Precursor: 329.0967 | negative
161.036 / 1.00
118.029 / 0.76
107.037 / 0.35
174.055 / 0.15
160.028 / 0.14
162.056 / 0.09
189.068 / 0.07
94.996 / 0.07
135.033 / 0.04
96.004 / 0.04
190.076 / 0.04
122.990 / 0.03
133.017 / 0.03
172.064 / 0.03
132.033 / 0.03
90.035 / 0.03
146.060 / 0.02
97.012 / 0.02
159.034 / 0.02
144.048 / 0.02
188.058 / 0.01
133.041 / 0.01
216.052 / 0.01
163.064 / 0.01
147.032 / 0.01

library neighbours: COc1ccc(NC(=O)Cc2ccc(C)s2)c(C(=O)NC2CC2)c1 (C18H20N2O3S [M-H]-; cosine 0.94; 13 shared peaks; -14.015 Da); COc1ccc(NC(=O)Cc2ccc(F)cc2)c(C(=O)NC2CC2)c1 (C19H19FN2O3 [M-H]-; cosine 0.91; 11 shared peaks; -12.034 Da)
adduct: [M-H]-
neutral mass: 330.1038
formula: C17H18N2O3S
precursor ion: C17H17N2O3S-
smiles: COc1ccc(NC(=O)Cc2cccs2)c(C(=O)NC2CC2)c1
instrument: Bruker timsTOF Pro 2
collision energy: 60 eV
ccs: 181.5
